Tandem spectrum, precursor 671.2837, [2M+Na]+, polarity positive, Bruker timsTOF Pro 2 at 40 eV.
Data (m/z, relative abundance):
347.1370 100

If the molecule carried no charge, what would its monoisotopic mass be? 324.1474. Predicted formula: C19H20N2O3.
